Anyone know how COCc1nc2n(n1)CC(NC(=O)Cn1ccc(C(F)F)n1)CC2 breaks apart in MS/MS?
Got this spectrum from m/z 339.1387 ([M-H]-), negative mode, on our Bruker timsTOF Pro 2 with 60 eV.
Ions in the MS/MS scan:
m=91.031 i=261 C5H3N2- | m=97.021 i=375 C4H2FN2- | m=111.036 i=999 C5H4FN2- | m=117.027 i=96 C4H3F2N2- | m=125.058 i=29 | m=132.056 i=28 C7H6N3- | m=164.082 i=68 C8H10N3O-
